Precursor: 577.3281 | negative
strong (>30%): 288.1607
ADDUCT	[2M-H]-
FORMULA	C17H23NO3
PRECURSOR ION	C34H45N2O6-
INSTRUMENT	Bruker timsTOF Pro 2
COLLISION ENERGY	20 eV
CCS	233.8
